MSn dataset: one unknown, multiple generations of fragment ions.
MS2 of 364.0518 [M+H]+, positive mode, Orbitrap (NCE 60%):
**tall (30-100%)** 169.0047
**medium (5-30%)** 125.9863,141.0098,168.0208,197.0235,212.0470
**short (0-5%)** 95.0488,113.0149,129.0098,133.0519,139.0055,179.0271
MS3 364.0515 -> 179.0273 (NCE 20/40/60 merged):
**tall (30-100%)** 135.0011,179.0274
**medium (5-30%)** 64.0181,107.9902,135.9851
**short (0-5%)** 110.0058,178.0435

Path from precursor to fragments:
C16H15ClN3O3S+ -(C8H8ClNO2)-> C8H7N2OS+
{"formula": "C16H14ClN3O3S", "smiles": "COc1cc(Cl)ccc1C(=O)NCCn1cnc2ccsc2c1=O"}
